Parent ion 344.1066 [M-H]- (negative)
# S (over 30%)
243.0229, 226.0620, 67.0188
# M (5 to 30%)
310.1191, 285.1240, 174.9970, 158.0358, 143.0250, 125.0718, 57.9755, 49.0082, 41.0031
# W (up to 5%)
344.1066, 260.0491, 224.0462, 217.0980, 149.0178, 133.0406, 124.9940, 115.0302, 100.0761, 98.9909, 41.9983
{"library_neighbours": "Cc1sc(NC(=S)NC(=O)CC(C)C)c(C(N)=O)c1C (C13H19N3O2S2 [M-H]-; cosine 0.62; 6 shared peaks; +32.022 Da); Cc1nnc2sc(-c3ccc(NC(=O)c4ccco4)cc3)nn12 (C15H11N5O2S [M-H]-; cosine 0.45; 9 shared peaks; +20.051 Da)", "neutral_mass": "345.1147", "formula": "C17H19N3O3S", "smiles": "c1coc(C(=O)Nc2cccc(NC(=S)NC(=O)CCCC)c2)c1", "instrument": "Orbitrap ID-X, MSn scans merged into one pseudo-MS2", "collision_energy": "NCE 15/20/40/60 merged"}
